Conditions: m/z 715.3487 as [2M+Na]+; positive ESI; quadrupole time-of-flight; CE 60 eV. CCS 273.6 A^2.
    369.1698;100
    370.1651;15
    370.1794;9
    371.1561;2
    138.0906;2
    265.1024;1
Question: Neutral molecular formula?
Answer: C21H22N4O
Question: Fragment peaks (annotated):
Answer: 369.1698 C21H22N4NaO+
Question: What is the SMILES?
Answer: Cc1[nH]nc(C(=O)Nc2ccccc2N2CCc3ccccc3C2)c1C
Question: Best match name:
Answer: 4,5-dimethyl-N-[2-(1,2,3,4-tetrahydroisoquinolin-2-yl)phenyl]-1H-pyrazole-3-carboxamide
